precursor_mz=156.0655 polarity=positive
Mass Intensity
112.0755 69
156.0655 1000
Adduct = [M+H]+
Formula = C7H9NO3
Fragments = 112.0755 C6H10NO+
Groups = carboxylic acid
Smiles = CCc1nc(C)c(C(=O)O)o1
Instrument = Orbitrap ID-X
Collision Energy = 20% (normalized)
